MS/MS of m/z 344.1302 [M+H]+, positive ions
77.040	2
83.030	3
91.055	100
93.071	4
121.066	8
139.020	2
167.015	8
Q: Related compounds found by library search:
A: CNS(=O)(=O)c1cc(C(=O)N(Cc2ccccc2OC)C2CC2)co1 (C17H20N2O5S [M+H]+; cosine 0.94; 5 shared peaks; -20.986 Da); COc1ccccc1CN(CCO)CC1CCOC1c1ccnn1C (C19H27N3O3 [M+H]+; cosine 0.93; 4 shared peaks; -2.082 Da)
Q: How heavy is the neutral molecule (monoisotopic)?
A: 343.1220
Q: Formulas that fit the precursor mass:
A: C19H18FNO4 (+2.7 ppm), C19H21NO3S (-3.8 ppm), C16H22FNO4S (-7.1 ppm); 66 CHNOPSFCl formulas within 10 ppm
Q: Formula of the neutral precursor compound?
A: C19H18FNO4
Q: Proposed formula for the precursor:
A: C19H19FNO4+
Q: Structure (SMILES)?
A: COc1ccccc1CN(C(=O)c1ccc(C(=O)O)cc1F)C1CC1
Q: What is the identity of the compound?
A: 4-{cyclopropyl[(2-methoxyphenyl)methyl]carbamoyl}-3-fluorobenzoic acid
Q: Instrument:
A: Bruker timsTOF Pro 2
Q: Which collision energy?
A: 60 eV
Q: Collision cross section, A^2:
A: 254.1
